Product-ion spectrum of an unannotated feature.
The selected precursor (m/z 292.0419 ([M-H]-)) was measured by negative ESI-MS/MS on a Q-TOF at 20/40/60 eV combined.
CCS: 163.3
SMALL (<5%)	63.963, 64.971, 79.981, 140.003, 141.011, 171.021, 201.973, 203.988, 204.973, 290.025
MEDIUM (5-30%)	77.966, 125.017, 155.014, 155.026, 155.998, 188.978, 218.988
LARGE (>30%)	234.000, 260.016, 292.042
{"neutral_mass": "293.0489", "precursor_ion": "C11H15ClNO4S-", "fragments": "260.016 C10H11ClNO3S-; 234.000 C8H9ClNO3S-; 125.017 C7H6Cl-", "neutral_losses": "CH4O (methanol) to 260.016", "formula": "C11H16ClNO4S", "rdbe": "4", "groups": "alcohol, methoxy, sulfonamide, benzene ring, aryl chloride", "smiles": "COc1cc(C)c(Cl)cc1S(=O)(=O)NCC(C)O"}
